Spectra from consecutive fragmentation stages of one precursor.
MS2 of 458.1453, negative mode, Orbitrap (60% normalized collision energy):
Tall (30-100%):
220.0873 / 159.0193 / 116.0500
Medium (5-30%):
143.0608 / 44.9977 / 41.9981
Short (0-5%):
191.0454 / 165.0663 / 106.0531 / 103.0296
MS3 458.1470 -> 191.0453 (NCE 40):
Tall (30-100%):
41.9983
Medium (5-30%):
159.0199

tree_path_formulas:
C24H20N5O5- -(C15H13N3O2)-> C9H7N2O3-
Name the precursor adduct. [M+HCOO]-
What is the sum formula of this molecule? C23H19N5O3
Proposed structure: COC(=O)Nc1ccc(NC(=O)c2cn(-c3ccccc3)nc2-c2cccnc2)cc1
